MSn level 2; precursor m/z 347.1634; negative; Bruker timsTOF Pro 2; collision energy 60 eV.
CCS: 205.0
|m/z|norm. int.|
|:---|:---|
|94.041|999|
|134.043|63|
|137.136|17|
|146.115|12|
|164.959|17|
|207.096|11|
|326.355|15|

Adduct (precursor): [M-H]-. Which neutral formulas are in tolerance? C19H20N6O (+2.3 ppm), C17H25N4O2P (-2.4 ppm), C9H26F2N8S2 (+4.8 ppm); 53 CHNOPSFCl formulas within 10 ppm. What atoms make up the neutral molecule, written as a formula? C19H20N6O. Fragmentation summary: 94.041 C4H4N3-. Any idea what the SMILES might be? O=C(Nc1cc2n(n1)CCCC2)c1cccc(CNc2ccncn2)c1.
